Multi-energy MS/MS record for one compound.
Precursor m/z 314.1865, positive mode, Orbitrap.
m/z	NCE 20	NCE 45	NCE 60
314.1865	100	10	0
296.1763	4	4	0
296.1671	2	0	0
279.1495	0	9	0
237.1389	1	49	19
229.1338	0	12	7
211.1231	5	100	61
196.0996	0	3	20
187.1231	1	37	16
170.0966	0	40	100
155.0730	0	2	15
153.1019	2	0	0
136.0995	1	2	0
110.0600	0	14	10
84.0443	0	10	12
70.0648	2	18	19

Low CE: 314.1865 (C18H24N3O2+) most intense. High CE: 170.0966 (C12H12N+) most intense.
- Which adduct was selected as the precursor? [M+H]+
- Which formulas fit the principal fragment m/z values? 237.1389 C16H17N2+; 229.1338 C14H17N2O+; 211.1231 C14H15N2+; 196.0996 C13H12N2+; 187.1231 C12H15N2+; 170.0966 C12H12N+; 155.0730 C11H9N+; 110.0600 C6H8NO+
- What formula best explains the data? C18H23N3O2
- Which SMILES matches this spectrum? Cc1cc(C)c2ccnc(N3CC(O)C(CC(N)=O)C3)c2c1C
